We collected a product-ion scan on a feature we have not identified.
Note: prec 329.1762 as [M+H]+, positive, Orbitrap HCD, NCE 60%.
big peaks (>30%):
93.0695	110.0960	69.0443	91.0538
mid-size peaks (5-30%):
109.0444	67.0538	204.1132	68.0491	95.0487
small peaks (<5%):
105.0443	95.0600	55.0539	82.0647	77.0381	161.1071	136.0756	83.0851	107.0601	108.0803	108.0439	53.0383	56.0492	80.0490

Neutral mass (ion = [M+H]+): 329.1762 - 1.0073 = 328.1689 Da.
We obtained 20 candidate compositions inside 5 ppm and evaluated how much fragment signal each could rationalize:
C11H18F2N10 +1.6 ppm, 91%
C13H24N6O2S +2.4 ppm, 88%
C18H21FN4O -3.1 ppm, 95%
Annotation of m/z 95.0487 as C6H7O+ requires C18H21FN4O; C11H18F2N10 cannot supply it.
Chosen: C18H21FN4O. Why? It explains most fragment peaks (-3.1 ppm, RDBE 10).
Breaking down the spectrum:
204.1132 C11H14N3O+, loss of C7H8FN
110.0960 C7H12N+, loss of C11H10FN3O
109.0444 C7H6F+, loss of C11H16N4O; fluorobenzyl
95.0487 C6H7O+, loss of C12H15FN4
93.0695 C7H9+, loss of C11H13FN4O
91.0538 C7H7+, loss of C11H15FN4O; benzyl/tropylium
69.0443 C3H5N2+, loss of C15H17FN2O
68.0491 C4H6N+, loss of C14H16FN3O
67.0538 C5H7+, loss of C13H15FN4O
Assign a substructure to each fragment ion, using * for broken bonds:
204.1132 *C(=O)N1C2CCC1CC(n1cccn1)C2
110.0960 *C1CC2CCC(C1)N2*
109.0444 *Cc1ccc(F)cc1
93.0695 *Cc1ccc(*)cc1
Compound: O=C(NCc1ccc(F)cc1)N1C2CCC1CC(n1cccn1)C2; Formula: C18H21FN4O
